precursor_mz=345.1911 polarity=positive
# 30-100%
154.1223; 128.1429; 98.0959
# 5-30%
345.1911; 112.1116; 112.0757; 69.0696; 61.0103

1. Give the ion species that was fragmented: [M+H]+
2. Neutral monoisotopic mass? 344.1848
3. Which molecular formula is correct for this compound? C18H24N4O3
4. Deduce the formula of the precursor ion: C18H25N4O3+
5. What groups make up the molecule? lactam; urea; benzene ring; piperidine
6. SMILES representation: CC1CCN(C(=O)Nc2ccc(C3=NNC(=O)CO3)cc2)CC1(C)C
7. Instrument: Orbitrap ID-X
8. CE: 30% (normalized)
